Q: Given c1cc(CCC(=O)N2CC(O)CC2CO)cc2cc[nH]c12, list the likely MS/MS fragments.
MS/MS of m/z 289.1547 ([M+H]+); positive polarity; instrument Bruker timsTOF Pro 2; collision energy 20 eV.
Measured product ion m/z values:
Ion m/z,rel_int
100.0760,22
118.0866,100
130.0653,19
172.0764,13
271.1434,6
289.1552,59
